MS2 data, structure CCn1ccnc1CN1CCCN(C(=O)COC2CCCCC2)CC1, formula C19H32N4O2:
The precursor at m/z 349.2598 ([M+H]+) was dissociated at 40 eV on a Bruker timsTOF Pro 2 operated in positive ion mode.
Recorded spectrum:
m_z = 81.045, rel_int = 11; m_z = 83.086, rel_int = 3; m_z = 109.076, rel_int = 100; m_z = 112.076, rel_int = 3; m_z = 112.100, rel_int = 5; m_z = 113.107, rel_int = 3; m_z = 128.071, rel_int = 7; m_z = 155.119, rel_int = 11; m_z = 171.113, rel_int = 7; m_z = 198.149, rel_int = 2
m_z = 210.150, rel_int = 30; m_z = 253.191, rel_int = 5
CCS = 185.8
